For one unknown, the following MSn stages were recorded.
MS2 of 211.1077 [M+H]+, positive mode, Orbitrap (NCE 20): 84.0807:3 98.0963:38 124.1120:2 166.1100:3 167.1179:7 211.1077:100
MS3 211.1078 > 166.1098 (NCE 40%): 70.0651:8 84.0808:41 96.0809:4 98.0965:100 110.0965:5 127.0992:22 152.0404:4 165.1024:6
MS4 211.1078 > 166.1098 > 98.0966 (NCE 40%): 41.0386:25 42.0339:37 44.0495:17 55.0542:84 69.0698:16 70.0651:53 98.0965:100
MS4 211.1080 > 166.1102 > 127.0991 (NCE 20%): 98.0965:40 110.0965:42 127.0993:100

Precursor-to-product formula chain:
C10H15N2O3+ -(CHO2)-> C9H14N2O+ -(C3H2NO)-> C6H12N+
C10H15N2O3+ -(CHO2)-> C9H14N2O+ -(C2HN)-> C7H13NO+
Formula	C10H14N2O3
Smiles	O=C(O)c1cc(CN2CCCCC2)on1
